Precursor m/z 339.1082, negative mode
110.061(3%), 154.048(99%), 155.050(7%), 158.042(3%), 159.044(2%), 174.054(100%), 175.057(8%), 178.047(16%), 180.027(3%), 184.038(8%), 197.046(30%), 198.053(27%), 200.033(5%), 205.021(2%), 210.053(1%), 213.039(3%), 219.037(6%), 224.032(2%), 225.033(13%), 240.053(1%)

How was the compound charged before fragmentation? [M-H]-. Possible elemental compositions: C15H15F3N4O2 (+2.3 ppm), C12H19ClF6N2 (+4.1 ppm), C9H17F5N4O4 (-4.5 ppm), C14H21N4O2PS (+9.4 ppm); 76 CHNOPSFCl formulas within 10 ppm. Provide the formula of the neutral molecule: C15H15F3N4O2. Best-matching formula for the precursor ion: C15H14F3N4O2-. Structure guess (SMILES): Cc1ccc(C(F)(F)F)cc1NC(=O)c1cn(C2CCOC2)nn1. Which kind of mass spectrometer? Bruker timsTOF Pro 2. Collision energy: 40 eV. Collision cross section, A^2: 182.7.
